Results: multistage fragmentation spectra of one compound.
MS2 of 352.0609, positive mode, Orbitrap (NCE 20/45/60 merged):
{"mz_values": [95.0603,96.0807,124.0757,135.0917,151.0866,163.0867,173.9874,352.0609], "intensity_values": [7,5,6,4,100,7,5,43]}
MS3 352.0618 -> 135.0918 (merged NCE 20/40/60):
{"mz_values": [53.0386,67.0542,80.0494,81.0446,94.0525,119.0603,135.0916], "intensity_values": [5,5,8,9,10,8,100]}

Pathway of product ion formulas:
C16H16Cl2N3O2+ -(C8H5Cl2NO2)-> C8H11N2+
adduct	[M+H]+
formula	C16H15Cl2N3O2
smiles	O=C(Cn1cnc2c(c1=O)CCCC2)Nc1ccc(Cl)c(Cl)c1
